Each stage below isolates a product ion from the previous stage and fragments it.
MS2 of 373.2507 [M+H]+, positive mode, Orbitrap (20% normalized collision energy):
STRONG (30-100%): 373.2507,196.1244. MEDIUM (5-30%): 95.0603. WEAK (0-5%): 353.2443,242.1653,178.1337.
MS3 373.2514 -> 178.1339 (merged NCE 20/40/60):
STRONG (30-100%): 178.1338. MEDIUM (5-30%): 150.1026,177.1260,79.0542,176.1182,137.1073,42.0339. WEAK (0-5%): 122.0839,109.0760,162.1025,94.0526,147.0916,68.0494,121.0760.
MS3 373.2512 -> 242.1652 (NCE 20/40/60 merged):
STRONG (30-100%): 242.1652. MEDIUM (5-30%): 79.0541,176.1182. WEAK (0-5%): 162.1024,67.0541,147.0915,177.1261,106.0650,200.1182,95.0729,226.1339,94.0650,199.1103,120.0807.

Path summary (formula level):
C20H30FN6+ -(C10H14FN3)-> C10H16N3+
C20H30FN6+ -(C5H10FN3)-> C15H20N3+
What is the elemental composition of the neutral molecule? C20H29FN6
Q: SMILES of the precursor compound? Cc1nc2c(c(N(C)CC3CC(F)CN3Cc3nccn3C)n1)CCCC2
